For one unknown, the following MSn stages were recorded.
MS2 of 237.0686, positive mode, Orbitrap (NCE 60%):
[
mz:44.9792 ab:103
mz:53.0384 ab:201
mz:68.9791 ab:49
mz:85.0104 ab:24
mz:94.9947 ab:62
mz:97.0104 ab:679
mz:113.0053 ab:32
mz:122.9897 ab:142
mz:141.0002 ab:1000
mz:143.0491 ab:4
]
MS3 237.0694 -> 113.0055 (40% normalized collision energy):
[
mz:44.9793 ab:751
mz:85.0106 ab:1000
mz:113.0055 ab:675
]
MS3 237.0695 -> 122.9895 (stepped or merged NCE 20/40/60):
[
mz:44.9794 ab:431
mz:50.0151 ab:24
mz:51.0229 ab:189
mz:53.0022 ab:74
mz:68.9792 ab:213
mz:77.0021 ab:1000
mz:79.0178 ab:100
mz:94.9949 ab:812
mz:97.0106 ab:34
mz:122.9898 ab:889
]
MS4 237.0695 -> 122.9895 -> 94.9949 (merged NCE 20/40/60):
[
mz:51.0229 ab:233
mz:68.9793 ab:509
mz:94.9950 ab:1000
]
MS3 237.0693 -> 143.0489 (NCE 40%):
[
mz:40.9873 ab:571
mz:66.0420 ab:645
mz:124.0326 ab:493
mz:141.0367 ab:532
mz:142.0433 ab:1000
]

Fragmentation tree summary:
C11H13N2O2S+ -(C6H8N2O)-> C5H5OS+
C11H13N2O2S+ -(C5H10N2O)-> C6H3OS+ -(CO)-> C5H3S+
How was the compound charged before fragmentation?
[M+H]+
What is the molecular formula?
C11H12N2O2S
Based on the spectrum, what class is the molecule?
Organoheterocyclic compounds > Thiophenes > Thiophene carboxylic acids and derivatives
Connectivity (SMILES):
Cc1cc(C)n(Cc2csc(C(=O)O)c2)n1
